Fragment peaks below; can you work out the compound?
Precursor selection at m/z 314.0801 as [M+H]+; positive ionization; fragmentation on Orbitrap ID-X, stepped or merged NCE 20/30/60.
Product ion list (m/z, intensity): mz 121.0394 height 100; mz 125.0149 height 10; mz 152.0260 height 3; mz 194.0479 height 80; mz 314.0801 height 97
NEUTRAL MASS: 313.0730
PRECURSOR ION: C15H13ClN5O+
FRAGMENTS: 194.0479 C9H9ClN3+; 125.0149 C7H6Cl+; 121.0394 C6H5N2O+
DIAGNOSTIC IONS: 125.0149 = chlorobenzyl
FORMULA: C15H12ClN5O
RDBE: 12
GROUPS: amide, benzene ring, pyridine, aryl chloride
SMILES: c1ccc(NC(=O)c2nc(C)n(-c3cccc(Cl)c3)n2)cn1
